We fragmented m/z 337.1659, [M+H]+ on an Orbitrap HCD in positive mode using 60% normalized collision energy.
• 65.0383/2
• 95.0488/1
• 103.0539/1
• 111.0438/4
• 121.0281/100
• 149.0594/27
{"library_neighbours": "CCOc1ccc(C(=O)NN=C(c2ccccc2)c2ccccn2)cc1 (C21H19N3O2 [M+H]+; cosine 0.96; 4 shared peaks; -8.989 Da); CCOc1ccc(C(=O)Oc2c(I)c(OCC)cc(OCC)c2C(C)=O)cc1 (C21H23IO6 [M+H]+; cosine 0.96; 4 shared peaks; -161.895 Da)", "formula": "C19H20N4O2", "fragments": "149.0594 C9H9O2+, 121.0281 C7H5O2+", "smiles": "CCOc1ccc(C(=O)NC(Cn2nccn2)c2ccccc2)cc1"}
